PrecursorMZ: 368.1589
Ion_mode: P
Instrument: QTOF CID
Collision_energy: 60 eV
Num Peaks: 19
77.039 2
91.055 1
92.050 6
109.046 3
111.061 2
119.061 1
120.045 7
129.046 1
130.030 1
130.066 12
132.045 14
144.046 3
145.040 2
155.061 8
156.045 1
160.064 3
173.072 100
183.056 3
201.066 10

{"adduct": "[M+H]+", "neutral_mass": "367.1508", "formula": "C18H20F3N3O2", "precursor_ion": "C18H21F3N3O2+", "fragments": "201.066 C11H9N2O2+", "groups": "amide, benzene ring, pyrimidine, trifluoromethyl", "smiles": "O=C(CCc1nc2ccccc2c(=O)[nH]1)NC1CCCC(C(F)(F)F)C1"}
